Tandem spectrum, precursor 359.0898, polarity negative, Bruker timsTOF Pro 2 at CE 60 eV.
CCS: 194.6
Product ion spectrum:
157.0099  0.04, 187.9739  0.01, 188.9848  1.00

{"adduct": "[M-H]-", "formula": "C18H20N2O2S2", "name": "N-[3-(morpholin-4-yl)propyl]-3,7-dithiatricyclo[6.4.0.0,2,6]dodeca-1(8),2(6),4,9,11-pentaene-4-carboxamide", "smiles": "O=C(NCCCN1CCOCC1)c1cc2sc3ccccc3c2s1"}
